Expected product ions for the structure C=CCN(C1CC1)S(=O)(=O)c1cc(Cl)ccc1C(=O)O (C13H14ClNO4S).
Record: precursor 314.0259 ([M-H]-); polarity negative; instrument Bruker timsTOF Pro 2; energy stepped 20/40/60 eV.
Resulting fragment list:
111.000 209
151.031 31
174.962 999
214.998 21
270.034 179
